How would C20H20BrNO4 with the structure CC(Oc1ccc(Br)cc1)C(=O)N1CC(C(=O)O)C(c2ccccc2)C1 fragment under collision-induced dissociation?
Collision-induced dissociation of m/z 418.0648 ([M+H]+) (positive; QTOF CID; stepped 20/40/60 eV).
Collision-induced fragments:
Abundant, > 30 % | 198.976 [C8H8BrO+]; 247.121 [C14H17NO3+]; 418.065 [C20H21BrNO4+]
Less abundant, 5–30 % | 119.073 [C8H9N+]; 129.070 [C10H9+]; 192.103 [C11H14NO2+]; 202.123 [C13H16NO+]; 218.118 [C13H16NO2+]
